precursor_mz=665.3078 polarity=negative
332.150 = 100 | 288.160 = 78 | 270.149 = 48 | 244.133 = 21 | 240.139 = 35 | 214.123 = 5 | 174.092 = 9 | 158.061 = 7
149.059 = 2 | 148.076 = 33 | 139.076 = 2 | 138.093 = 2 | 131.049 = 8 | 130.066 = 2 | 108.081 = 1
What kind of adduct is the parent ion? [2M-H]-. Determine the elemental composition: C18H23NO5. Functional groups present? carboxylic acid; amide; alcohol; benzene ring. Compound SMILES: O=C(CCc1ccccc1C(=O)O)NC1CC(O)C12CCOCC2. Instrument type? Bruker timsTOF Pro 2. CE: 60 eV. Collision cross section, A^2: 259.8.
